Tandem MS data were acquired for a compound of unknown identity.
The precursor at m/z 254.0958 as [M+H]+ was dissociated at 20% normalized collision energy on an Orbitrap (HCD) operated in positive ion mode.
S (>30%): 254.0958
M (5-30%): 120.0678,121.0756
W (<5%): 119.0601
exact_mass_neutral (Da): 253.0885. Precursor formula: C11H16N3O2S+. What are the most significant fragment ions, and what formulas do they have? 121.0756 C7H9N2+, 120.0678 C7H8N2+. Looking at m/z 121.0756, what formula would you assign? C7H9N2+. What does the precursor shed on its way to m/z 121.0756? C4H7NO2S. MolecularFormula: C11H15N3O2S. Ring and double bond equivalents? 6. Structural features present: sulfonamide, pyridine, pyrrolidine. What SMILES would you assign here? O=S(=O)(N1CCCC1)N1CCc2cccnc21. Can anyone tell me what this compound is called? 1-{1H,2H,3H-pyrrolo[2,3-b]pyridine-1-sulfonyl}pyrrolidine.
